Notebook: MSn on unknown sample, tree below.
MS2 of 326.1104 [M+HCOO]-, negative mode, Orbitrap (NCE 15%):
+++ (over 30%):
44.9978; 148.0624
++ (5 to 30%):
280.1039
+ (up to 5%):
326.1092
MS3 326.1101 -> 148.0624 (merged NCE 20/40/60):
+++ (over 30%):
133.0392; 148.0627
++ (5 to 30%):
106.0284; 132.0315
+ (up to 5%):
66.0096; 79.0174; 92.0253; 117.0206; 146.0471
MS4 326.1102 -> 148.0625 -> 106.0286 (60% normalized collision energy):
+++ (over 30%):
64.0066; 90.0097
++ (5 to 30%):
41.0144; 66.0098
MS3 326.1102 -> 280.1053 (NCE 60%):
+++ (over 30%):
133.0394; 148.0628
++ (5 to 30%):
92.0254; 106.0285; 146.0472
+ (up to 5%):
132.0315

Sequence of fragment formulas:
C12H16N5O6- -(C6H10O6)-> C6H6N5- -(C2H4N)-> C4H2N4-
C12H16N5O6- -(CH2O2)-> C11H14N5O4-
MolecularFormula: C11H15N5O4
What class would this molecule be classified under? Nucleosides, nucleotides, and analogues > Purine nucleosides
Please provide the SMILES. c1nc2c(NC)ncnc2n1C1OC(CO)C(O)C1O
Structure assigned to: N6-Methyladenosine
